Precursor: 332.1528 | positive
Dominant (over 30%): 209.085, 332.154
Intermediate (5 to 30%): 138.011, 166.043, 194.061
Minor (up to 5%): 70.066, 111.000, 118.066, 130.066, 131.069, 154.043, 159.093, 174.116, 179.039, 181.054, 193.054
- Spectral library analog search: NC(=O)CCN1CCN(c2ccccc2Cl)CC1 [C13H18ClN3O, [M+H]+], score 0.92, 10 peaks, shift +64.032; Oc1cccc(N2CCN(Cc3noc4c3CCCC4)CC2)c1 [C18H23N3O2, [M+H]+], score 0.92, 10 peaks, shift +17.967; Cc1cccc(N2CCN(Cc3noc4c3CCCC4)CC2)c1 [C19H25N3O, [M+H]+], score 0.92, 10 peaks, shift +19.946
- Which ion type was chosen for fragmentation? [M+H]+
- What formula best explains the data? C18H22ClN3O
- Give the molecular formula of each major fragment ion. 209.085 C11H14ClN2+; 166.043 C9H9ClN+; 138.011 C7H5ClN+; 111.000 C6H4Cl+
- Best-matching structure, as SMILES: Clc1ccccc1N1CCN(Cc2noc3c2CCCC3)CC1
- Which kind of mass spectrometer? Bruker timsTOF Pro 2
- Energy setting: stepped 20/40/60 eV
- CCS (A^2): 183.4
